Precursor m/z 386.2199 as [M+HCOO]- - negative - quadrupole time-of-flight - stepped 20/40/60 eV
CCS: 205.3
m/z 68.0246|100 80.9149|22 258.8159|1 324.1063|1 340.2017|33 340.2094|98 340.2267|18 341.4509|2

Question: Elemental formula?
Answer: C19H27N5O
Question: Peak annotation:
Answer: 68.0246 C2H2N3-
Question: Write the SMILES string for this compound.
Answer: Cc1ccc(C(C)(C)CNC(=O)N2CCCC(n3cncn3)C2)cc1
